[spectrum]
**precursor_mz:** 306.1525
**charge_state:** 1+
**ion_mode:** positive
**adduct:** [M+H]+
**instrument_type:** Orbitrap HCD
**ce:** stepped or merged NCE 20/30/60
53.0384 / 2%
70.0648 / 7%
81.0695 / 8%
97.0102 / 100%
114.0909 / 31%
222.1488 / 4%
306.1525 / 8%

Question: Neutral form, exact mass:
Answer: 305.1449
Question: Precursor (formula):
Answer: C17H24NO2S+
Question: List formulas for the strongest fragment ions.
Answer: 222.1488 C13H20NO2+, 114.0909 C6H12NO+, 97.0102 C5H5S+, 81.0695 C6H9+, 70.0648 C4H8N+
Question: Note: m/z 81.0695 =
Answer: C6H9+
Question: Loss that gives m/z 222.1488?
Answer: C4H4S
Question: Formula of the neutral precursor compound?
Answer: C17H23NO2S
Question: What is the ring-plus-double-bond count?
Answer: 7
Question: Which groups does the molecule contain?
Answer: amide; thiophene
Question: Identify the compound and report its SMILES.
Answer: C1CC(N(Cc2cccs2)C(=O)C2CC=CCC2)CCO1
